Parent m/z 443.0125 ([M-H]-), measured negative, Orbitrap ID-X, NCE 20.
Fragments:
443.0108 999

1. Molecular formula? C22H15Cl3N2O2
